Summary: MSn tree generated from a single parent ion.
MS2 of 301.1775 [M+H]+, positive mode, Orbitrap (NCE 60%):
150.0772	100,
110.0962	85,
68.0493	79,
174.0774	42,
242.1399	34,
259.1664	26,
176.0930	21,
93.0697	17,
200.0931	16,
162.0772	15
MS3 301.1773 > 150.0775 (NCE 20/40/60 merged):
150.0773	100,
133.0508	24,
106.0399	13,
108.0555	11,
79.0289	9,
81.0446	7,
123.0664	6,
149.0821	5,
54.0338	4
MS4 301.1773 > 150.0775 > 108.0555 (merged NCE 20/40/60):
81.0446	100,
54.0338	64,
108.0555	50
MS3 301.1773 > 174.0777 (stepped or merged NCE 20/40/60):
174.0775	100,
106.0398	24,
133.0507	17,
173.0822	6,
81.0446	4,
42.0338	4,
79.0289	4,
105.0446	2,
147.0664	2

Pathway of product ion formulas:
C15H21N6O+ -(C9H13NO)-> C6H8N5+ -(CH2N2)-> C5H6N3+
C15H21N6O+ -(C7H13NO)-> C8H8N5+
Q: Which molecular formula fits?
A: C15H20N6O
Q: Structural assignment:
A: CC(=O)N1CC2CC(C)N(c3ncnc4ncn(C)c34)C2C1
